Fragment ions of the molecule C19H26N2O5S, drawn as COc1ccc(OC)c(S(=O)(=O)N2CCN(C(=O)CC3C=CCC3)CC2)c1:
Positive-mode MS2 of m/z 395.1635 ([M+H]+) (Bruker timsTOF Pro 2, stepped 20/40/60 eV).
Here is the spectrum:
67.0547:211[C5H7+] 77.0389:74[C6H5+] 79.0546:44[C6H7+] 81.0703:81[C6H9+] 83.0609:24[C4H7N2+] 85.0764:398[C4H9N2+] 86.0838:113[C4H10N2+] 92.0258:28[C6H4O+] 94.0414:24[C6H6O+] 107.0497:72[C7H7O+] 109.0653:137[C7H9O+] 137.0604:71[C8H9O2+] 138.0678:80[C8H10O2+] 149.0383:69 201.0221:23[C8H9O4S+] 287.1066:999[C12H19N2O4S+] 289.1042:72 395.1641:843[C19H27N2O5S+]
